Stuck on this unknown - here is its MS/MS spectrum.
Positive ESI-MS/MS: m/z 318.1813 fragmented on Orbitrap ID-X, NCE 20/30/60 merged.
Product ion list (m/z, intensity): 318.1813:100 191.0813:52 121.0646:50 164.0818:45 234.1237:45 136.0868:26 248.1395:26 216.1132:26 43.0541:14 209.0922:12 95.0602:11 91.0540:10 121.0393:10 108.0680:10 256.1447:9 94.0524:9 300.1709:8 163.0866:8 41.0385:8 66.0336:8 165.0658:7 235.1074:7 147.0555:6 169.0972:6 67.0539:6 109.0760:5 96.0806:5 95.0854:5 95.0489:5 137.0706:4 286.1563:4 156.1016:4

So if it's [M+H]+, the molecule itself is 318.1813 - 1.0073 = 317.1740 Da.
Mass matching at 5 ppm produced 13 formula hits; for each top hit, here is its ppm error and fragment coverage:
C8H25FN7O3P -0.1 ppm, 53%
C17H23N3O3 +0.3 ppm, 100%
C10H23N9OS -1.9 ppm, 90%
C12H24ClN7O +3.0 ppm, 76%
C11H24N7O2P +3.5 ppm, 83%
Under C17H23N3O3, m/z 216.1132 reads as C12H14N3O+; under C10H23N9OS it has no valid formula.
Chosen: C17H23N3O3. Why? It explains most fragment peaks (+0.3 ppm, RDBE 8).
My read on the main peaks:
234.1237 C12H16N3O2+, loss of C5H8O
191.0813 C10H11N2O2+, loss of C7H13NO
164.0818 C8H10N3O+, loss of C9H14O2
136.0868 C7H10N3+, loss of C10H14O3
121.0646 C8H9O+, loss of C9H15N3O2
Possible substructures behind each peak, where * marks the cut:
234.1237 *CCN(*)C(=O)c1ccnc(NC(=O)C(C)C)c1
191.0813 *C(=O)c1ccnc(NC(=O)C(C)C)c1
Identified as CC(C)C(=O)Nc1cc(C(=O)N2CCOCC2C2CC2)ccn1 (molecular formula C17H23N3O3).
